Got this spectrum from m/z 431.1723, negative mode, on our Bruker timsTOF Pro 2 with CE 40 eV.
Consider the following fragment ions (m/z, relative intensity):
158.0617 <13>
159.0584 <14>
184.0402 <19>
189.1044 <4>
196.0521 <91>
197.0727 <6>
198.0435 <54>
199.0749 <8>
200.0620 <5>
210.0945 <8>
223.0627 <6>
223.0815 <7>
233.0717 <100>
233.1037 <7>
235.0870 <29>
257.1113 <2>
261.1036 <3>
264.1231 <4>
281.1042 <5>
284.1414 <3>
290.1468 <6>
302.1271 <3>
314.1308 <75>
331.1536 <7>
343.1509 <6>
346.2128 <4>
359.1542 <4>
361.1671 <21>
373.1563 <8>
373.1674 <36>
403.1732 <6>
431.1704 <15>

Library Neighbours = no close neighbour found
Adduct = [M-H]-
Formula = C24H24N4O4
Precursor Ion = C24H23N4O4-
Smiles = CC(=O)N1CC(NC(=O)C23CCC(=O)N2c2ccccc2C(=O)N3Cc2ccccc2)C1
